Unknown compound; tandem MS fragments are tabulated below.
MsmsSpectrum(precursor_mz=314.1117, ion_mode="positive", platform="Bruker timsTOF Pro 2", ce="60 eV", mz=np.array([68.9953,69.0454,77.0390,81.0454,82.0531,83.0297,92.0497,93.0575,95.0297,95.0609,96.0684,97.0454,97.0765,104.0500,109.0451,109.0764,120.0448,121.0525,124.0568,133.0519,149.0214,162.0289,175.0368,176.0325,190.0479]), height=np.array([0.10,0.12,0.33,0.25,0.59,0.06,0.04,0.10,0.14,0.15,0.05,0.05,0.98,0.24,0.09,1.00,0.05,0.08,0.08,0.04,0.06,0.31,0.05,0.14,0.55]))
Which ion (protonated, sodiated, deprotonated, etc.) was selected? [M+H]+. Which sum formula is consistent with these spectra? C14H14F3N3O2. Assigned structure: CCc1nccn1CC(=O)Nc1ccc(OC(F)(F)F)cc1.
